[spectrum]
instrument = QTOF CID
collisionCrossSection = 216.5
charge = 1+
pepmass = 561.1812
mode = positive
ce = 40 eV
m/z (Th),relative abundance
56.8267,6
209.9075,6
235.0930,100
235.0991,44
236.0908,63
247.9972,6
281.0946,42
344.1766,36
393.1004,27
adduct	[2M+H]+
formula	C13H16N2O3S
fragments	281.0946 C13H17N2O3S+
